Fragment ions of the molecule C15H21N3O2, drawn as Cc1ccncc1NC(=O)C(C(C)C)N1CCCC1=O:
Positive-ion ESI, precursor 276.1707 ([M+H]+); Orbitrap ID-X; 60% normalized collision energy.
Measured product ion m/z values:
ms2 = [(55.0540, 20), (69.0332, 49), (70.0649, 8), (72.0805, 26), (86.0598, 77), (98.0598, 36), (109.0758, 14), (140.1068, 100)]
